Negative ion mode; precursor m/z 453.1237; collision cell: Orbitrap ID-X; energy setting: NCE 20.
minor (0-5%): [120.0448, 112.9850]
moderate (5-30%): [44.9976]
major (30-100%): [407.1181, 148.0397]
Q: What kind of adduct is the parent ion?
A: [M+HCOO]-
Q: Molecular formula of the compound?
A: C21H20N4O3S
Q: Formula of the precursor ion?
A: C22H21N4O5S-
Q: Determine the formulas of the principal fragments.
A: 407.1181 C21H19N4O3S-, 148.0397 C8H6NO2-
Q: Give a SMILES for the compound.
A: O=C(Cn1c(=O)oc2ccccc21)NCCn1nc(-c2cccs2)cc1C1CC1
